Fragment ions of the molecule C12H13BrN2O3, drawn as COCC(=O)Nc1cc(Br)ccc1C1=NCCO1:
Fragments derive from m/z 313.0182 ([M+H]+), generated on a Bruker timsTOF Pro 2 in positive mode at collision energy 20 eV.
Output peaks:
mz,intensity,formula
313.0183,79,C12H14BrN2O3+
295.0081,10,C12H12BrN2O2+
280.9921,4,C11H10BrN2O2+
269.9765,6,C10H9BrNO3+
252.9971,100,C10H10BrN2O+
240.9976,8,C9H10BrN2O+
209.9550,6,C8H5BrNO+
